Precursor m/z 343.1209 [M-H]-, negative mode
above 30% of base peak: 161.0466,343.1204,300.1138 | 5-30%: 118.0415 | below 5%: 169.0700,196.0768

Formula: C20H16N4O2
Smiles: O=C(NCc1ccc(-c2ccc(O)cc2)cc1)c1ccc2nncn2c1
Instrument: Bruker timsTOF Pro 2
Collision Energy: 20 eV
Ccs: 202.8
